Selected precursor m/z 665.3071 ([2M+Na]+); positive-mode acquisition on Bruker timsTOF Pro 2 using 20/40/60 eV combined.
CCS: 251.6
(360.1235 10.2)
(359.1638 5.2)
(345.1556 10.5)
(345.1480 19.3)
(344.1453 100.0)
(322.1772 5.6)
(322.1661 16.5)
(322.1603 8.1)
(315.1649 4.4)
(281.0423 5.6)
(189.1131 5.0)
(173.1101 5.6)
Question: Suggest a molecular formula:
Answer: C17H23NO5
Question: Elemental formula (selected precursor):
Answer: C34H46N2NaO10+
Question: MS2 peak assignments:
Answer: 344.1453 C17H23NNaO5+
Question: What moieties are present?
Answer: carboxylic acid, amide, methoxy, benzene ring, morpholine
Question: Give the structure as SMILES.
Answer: COCC1CN(C(=O)Cc2ccc(C(=O)O)cc2)CC(C)(C)O1
